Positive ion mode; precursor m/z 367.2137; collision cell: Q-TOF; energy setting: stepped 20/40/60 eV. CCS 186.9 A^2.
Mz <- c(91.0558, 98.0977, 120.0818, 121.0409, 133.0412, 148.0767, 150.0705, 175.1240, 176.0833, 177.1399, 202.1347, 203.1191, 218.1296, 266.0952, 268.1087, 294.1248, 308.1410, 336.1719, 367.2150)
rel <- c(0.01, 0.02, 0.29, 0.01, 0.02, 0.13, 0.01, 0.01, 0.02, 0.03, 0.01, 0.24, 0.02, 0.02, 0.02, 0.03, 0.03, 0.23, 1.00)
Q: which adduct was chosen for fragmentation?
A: [M+H]+
Q: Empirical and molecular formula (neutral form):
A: C21H26N4O2
Q: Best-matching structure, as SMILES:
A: O=C(NCc1ccc(C(=O)NC)cc1)c1ccc(N2CCC(C)CC2)nc1
